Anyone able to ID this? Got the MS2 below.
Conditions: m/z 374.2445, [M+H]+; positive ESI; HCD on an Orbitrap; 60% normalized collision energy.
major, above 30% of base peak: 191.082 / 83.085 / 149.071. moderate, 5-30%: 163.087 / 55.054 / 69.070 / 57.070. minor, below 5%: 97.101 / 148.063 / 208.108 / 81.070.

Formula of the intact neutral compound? C21H31N3O3. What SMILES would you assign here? COc1ccc2c(c1)n(CCN)c(=O)n2C(=O)C1CC(C)CCC1C(C)C.
